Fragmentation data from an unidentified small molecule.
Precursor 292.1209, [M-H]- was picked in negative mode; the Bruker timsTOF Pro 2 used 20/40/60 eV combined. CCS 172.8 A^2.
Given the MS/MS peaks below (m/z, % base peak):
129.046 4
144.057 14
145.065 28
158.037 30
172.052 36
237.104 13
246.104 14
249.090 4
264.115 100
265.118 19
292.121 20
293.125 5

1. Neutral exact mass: 293.1277
2. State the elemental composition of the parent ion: C16H14N5O-
3. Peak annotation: 144.057 C8H6N3-
4. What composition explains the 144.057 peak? C8H6N3-
5. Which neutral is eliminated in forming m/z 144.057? C8H8N2O
6. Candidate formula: C16H15N5O
7. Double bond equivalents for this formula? 12
8. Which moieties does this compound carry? amide; benzene ring
9. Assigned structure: n1nncn1-c1cccc(NC(=O)c2cccc(C)c2)c1C
